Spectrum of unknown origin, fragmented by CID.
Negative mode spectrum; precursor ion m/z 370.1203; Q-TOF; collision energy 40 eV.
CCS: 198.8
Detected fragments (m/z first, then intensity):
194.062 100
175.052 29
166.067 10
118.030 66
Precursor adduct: [M-H]-
Which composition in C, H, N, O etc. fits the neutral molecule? C22H17N3O3
Translate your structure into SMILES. c1cc(C(=O)NC)ccc1NC(=O)c1cc(-c2ccco2)nc2ccccc12
Chemical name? 2-(furan-2-yl)-N-[4-(methylcarbamoyl)phenyl]quinoline-4-carboxamide
